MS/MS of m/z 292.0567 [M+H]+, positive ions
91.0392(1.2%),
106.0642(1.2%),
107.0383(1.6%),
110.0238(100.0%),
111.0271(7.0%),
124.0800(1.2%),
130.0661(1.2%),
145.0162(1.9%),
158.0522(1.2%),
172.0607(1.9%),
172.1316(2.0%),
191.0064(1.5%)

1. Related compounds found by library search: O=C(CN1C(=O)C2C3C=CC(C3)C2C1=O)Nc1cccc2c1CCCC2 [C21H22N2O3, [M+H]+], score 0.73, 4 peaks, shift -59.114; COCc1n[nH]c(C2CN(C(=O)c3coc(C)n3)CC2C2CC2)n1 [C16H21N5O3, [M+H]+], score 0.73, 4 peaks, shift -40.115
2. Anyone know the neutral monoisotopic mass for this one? 291.0491
3. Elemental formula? C12H9N3O6
4. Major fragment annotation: 110.0238 C5H4NO2+
5. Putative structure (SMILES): Cc1cc(C(=O)Nc2cc(C(=O)O)cc([N+](=O)[O-])c2)no1
6. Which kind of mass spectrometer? Bruker timsTOF Pro 2
7. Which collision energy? 40 eV
8. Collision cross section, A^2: 169.7
